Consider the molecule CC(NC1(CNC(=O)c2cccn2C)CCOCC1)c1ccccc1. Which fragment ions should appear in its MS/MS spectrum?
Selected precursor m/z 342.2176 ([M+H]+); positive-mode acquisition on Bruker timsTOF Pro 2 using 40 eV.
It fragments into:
{"ions": {"108.0451": [100, "C6H6NO+"], "105.0707": [63, "C8H9+"], "97.0655": [9, "C6H9O+"], "79.0550": [5, "C6H7+"], "221.1297": [4, "C12H17N2O2+"], "77.0395": [4, "C6H5+"], "103.0551": [3, "C8H7+"], "96.0816": [3, "C6H10N+"], "80.0505": [3, "C5H6N+"]}}
